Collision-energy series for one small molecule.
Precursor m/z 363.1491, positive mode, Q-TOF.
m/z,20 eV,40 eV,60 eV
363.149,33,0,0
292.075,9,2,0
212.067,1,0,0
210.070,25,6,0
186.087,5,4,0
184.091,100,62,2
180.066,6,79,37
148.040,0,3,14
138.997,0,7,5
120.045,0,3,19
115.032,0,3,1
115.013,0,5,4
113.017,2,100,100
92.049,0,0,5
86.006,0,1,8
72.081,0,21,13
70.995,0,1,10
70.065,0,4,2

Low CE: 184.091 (C8H14N3S+) most intense. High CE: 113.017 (C4H5N2S+) most intense.
Q: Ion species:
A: [M+H]+
Q: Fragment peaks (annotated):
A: 210.070 C9H12N3OS+; 184.091 C8H14N3S+; 180.066 C9H10NO3+; 148.040 C8H6NO2+; 120.045 C7H6NO+; 113.017 C4H5N2S+; 72.081 C4H10N+
Q: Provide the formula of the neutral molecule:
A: C17H22N4O3S
Q: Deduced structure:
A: COC(=O)c1c(C)[nH]c(C(=O)Nc2nc(CN3CCCC3)cs2)c1C
